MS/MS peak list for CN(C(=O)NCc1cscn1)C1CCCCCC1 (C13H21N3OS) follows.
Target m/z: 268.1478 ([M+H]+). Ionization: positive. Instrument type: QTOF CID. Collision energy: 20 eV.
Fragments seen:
mz,intensity,formula
268.1480,258,C13H22N3OS+
172.0544,48,C6H10N3OS+
154.1233,127,C9H16NO+
141.0126,334,C5H5N2OS+
128.1444,389,C8H18N+
115.0332,218,C4H7N2S+
98.0066,109,C4H4NS+
97.1018,999,C7H13+
CCS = 164.4
